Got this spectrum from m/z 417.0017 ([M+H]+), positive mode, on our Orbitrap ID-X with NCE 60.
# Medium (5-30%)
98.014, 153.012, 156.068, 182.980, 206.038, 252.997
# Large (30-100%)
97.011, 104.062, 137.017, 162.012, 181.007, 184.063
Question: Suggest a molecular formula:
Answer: C17H13BrN4O2S
Question: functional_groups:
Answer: amide; lactam; benzene ring; pyridine; piperazine; thiazole; aryl bromide
Question: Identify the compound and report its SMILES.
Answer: O=C1NCCN(C(=O)c2nc3cccnc3s2)C1c1cccc(Br)c1
